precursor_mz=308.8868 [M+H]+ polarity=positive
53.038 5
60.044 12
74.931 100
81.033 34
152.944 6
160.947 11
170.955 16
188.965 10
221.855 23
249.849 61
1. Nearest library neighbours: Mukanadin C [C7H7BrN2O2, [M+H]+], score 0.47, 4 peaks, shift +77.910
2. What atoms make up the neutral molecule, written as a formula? C7H6Br2N2O2
3. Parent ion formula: C7H7Br2N2O2+
4. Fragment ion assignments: 249.849 C5H2Br2NO+; 221.855 C4H2Br2N+; 188.965 C5H6BrN2O+; 170.955 C5H4BrN2+; 60.044 C2H6NO+
5. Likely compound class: Carboxylic acids and derivatives
6. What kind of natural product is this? Alkaloids / Histidine alkaloids
7. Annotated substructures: lactam; alcohol; aryl bromide
8. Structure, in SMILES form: O=C1NCC(O)n2c1cc(Br)c2Br
9. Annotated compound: 6,7-dibromo-4-hydroxy-1H,2H,3H,4H-pyrrolo[1,2-a]pyrazin-1-one
10. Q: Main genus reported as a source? Agelas
11. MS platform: Orbitrap ID-X
12. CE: 60% (normalized)
